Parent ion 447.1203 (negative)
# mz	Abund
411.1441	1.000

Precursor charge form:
[M+Cl]-
exact_mass_neutral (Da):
412.1511
Formula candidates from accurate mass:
C22H19F3N4O (-0.5 ppm), C11H24F4N6O4S (-1.7 ppm), C27H24O2S (+2.9 ppm), C19H28N2O4S2 (+4.5 ppm); 83 CHNOPSFCl formulas within 5 ppm
What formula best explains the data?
C22H19F3N4O
Precursor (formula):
C22H19ClF3N4O-
Which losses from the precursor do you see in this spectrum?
ClH (hydrogen chloride) to 411.1441
Output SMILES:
O=C(Nc1cc(F)cc(F)c1)C1CCCN(c2ccnc(-c3ccc(F)cc3)n2)C1
Instrument:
Orbitrap ID-X
Which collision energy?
20% (normalized)
